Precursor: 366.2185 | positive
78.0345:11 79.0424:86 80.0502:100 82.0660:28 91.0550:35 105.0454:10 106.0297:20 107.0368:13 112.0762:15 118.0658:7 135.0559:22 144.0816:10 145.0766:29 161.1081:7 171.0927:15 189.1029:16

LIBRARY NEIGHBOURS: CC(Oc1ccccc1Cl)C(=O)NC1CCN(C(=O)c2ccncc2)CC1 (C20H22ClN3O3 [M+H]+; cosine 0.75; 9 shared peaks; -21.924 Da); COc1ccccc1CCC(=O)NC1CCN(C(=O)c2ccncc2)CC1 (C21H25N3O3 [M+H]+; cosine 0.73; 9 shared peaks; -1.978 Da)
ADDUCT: [M+H]+
NEUTRAL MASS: 365.2103
CANDIDATE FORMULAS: C22H27N3O2 (+2.5 ppm), C19H31ClF3N (+4.1 ppm), C19H28F5N (-8.1 ppm); 34 CHNOPSFCl formulas within 10 ppm
FORMULA: C22H27N3O2
DIAGNOSTIC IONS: 91.0550 = benzyl/tropylium
SMILES: CCC(CNC(=O)C1CCN(C(=O)c2ccncc2)CC1)c1ccccc1
INSTRUMENT: Bruker timsTOF Pro 2
COLLISION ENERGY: 60 eV
CCS: 195.9
